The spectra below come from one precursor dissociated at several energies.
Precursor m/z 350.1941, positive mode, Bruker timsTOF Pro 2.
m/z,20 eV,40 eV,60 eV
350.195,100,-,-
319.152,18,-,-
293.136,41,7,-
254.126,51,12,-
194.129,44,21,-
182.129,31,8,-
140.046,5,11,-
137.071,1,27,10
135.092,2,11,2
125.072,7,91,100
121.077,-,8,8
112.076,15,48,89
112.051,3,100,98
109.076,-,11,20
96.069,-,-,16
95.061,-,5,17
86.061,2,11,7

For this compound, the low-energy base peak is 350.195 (C15H24N7O3+) and the high-energy base peak is 125.072 (C6H9N2O+).
adduct	[M+H]+
fragments	319.152 C14H19N6O3+, 293.136 C12H17N6O3+, 254.126 C10H16N5O3+, 194.129 C10H16N3O+, 182.129 C9H16N3O+, 140.046 C5H6N3O2+, 137.071 C7H9N2O+, 135.092 C8H11N2+
formula	C15H23N7O3
smiles	CN1CCOC(CNC(=O)Cn2ncn(C)c2=O)C1c1ccnn1C
